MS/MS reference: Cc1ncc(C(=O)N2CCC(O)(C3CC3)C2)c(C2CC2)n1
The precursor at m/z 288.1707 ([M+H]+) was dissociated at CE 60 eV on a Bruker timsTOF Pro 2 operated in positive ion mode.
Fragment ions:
65.0391 246 C5H5+
77.0391 999 C6H5+
79.0547 195 C6H7+
80.0500 192 C5H6N+
92.0500 696 C6H6N+
93.0575 289 C6H7N+
94.0653 707 C6H8N+
120.0447 212 C7H6NO+
122.0607 273 C7H8NO+
133.0764 400 C8H9N2+
145.0764 232 C9H9N2+
161.0711 251 C9H9N2O+
